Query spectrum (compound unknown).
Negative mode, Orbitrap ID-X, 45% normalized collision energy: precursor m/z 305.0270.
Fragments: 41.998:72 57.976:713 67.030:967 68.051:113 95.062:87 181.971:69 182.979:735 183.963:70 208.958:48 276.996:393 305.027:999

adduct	[M-H]-
neutral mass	306.0342
fragments	276.996 C11H6ClN4OS-, 182.979 C7H4ClN2S-, 95.062 C5H7N2-, 67.030 C3H3N2-, 41.998 CNO-
neutral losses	C2H4 (ethylene) to 276.996
diagnostic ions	41.998 = cyanate
formula	C13H11ClN4OS
smiles	n1ccc(C(=O)Nc2nc3c(Cl)cccc3s2)n1CC
